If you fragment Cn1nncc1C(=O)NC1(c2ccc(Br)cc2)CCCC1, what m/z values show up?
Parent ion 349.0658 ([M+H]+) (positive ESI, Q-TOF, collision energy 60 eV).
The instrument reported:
> 30 %: 84.0558 [C3H6N3+] 127.0620 [C4H7N4O+]
5–30 %: 168.9655 [C7H6Br+]
≤ 5 %: 90.0461 129.0701
